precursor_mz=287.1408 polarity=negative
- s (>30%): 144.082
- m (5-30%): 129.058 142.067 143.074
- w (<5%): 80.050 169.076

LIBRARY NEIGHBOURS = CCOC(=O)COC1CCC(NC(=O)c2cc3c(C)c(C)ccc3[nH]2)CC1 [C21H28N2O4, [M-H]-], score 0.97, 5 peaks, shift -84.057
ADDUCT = [M-H]-
FORMULA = C16H20N2O3
PRECURSOR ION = C16H19N2O3-
SMILES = Cc1ccc2[nH]c(C(=O)N3CC(O)CC3CO)cc2c1C
NAME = (3S,5S)-1-(4,5-dimethyl-1H-indole-2-carbonyl)-5-(hydroxymethyl)pyrrolidin-3-ol
INSTRUMENT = Bruker timsTOF Pro 2
COLLISION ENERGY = 60 eV
CCS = 171.3
